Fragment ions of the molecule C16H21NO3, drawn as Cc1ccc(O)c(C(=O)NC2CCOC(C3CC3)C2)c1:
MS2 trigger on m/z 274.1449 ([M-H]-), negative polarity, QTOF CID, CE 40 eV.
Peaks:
30-100%: 107.051 [C7H7O-]
5-30%: 105.035 [C7H5O-], 106.043 [C7H6O-], 132.045 [C8H6NO-], 150.056 [C8H8NO2-], 176.072 [C10H10NO2-], 274.146 [C16H20NO3-]
0-5%: 204.103 [C12H14NO2-]
Ion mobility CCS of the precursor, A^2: 171.4
